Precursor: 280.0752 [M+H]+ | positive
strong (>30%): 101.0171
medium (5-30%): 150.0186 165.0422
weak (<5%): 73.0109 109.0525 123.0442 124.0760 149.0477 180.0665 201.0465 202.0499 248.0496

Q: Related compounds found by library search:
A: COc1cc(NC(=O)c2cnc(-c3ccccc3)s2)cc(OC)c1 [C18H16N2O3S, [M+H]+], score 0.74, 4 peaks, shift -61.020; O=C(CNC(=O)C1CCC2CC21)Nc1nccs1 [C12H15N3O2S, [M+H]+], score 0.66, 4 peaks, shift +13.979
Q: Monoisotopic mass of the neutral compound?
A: 279.0678
Q: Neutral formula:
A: C12H13N3O3S
Q: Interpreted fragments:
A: 165.0422 C8H7NO3+, 101.0171 C3H5N2S+
Q: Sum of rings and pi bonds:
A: 8
Q: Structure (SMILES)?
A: COc1ccc(OC)c(NC(=O)c2snnc2C)c1
Q: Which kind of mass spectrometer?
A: Bruker timsTOF Pro 2
Q: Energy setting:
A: 40 eV
Q: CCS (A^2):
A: 160.3
